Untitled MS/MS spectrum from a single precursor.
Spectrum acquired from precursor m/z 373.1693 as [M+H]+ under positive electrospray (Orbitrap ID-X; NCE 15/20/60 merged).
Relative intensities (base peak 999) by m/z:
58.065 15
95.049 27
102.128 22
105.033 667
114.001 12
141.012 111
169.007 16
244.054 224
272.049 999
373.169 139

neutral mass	372.1620
precursor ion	C19H25N4O2S+
fragments	272.049 C13H10N3O2S+; 244.054 C12H10N3OS+; 105.033 C7H5O+
diagnostic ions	105.033 = benzoyl
formula	C19H24N4O2S
rdbe	10
groups	amide; thioether; benzene ring
smiles	CC(C)N(C(=O)CSc1ccc(NC(=O)c2ccccc2)nn1)C(C)C
